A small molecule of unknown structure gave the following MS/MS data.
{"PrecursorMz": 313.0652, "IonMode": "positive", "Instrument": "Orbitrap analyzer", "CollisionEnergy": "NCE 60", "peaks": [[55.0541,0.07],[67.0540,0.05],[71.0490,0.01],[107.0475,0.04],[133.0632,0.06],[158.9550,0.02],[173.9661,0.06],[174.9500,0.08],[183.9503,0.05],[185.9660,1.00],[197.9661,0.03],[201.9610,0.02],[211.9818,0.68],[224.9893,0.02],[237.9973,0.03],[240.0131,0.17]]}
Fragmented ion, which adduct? [M+H]+
What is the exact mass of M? 312.0586
Which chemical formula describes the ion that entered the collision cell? C12H18BrN4O+
Fragmentation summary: 240.0131 C9H11BrN3+; 211.9818 C7H7BrN3+; 185.9660 C5H5BrN3+; 173.9661 C4H5BrN3+; 55.0541 C4H7+
Any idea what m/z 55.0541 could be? C4H7+
How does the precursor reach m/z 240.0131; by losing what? C3H7NO
Top-ranked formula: C12H17BrN4O
Total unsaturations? 6
What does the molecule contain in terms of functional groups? amide; aniline nitrogen; piperidine; pyrimidine; aryl bromide
SMILES: CC(=O)N(C)C1CCN(c2ncc(Br)cn2)CC1
Compound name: N-[1-(5-bromopyrimidin-2-yl)piperidin-4-yl]-N-methylacetamide
